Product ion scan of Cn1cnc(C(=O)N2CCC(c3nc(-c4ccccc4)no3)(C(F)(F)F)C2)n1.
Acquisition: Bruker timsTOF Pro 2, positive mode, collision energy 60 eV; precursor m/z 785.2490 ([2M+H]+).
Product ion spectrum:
faint (≤ 5 %): 231.0944
moderate (5–30 %): 146.0414 [C6H6F2NO+],231.0853 [C9H10F3N4+]
intense (> 30 %): 110.0352 [C4H4N3O+]
